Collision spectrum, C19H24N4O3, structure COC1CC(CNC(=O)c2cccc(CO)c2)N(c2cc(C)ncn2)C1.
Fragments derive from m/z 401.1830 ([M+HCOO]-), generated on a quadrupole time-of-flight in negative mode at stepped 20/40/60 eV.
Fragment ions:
tall (>30%): 323.1511 355.1773
medium (5-30%): 108.0563 150.0559
short (<5%): 120.0458 134.0719 160.0881 401.1828
